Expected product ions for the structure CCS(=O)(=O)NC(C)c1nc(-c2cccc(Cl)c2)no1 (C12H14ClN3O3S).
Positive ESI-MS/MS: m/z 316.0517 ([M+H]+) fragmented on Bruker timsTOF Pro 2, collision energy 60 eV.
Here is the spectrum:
S [>30%]	111.000
M [5-30%]	74.016 [C6H2+] 75.024 [C6H3+] 118.053 153.022 [C7H6ClN2+]
W [<5%]	129.011 139.006
CCS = 168.3
